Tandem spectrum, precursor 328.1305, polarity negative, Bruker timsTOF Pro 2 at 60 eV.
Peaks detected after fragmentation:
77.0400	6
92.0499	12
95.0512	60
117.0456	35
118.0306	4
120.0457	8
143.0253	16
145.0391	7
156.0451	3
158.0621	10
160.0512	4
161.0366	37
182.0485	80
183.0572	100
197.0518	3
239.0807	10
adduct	[M-H]-
formula	C17H19N3O4
smiles	CCc1ccc(C(=O)Nc2ccccc2C(=O)NCCC(N)=O)o1
name	N-{2-[(2-carbamoylethyl)carbamoyl]phenyl}-5-ethylfuran-2-carboxamide
